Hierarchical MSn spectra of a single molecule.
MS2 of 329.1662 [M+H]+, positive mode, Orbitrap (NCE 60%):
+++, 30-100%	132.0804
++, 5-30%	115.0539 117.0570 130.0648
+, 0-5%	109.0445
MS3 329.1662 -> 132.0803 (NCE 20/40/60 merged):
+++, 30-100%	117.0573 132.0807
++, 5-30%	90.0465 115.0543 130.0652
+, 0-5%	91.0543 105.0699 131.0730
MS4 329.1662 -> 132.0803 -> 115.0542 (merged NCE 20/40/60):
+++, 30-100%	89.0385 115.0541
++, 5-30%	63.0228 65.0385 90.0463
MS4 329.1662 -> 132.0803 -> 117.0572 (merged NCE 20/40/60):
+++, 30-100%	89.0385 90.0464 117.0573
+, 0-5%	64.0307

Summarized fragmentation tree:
C19H22FN2O2+ -(C10H12FNO2)-> C9H10N+ -(H3N)-> C9H7+
C19H22FN2O2+ -(C10H12FNO2)-> C9H10N+ -(CH3)-> C8H7N+
Question: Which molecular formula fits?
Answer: C19H21FN2O2
Question: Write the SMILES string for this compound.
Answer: CC(Cc1ccccc1F)NC(=O)NC1Cc2ccccc2C1O
Question: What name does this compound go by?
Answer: rac-1-[1-(2-fluorophenyl)propan-2-yl]-3-[(1R,2R)-1-hydroxy-2,3-dihydro-1H-inden-2-yl]urea
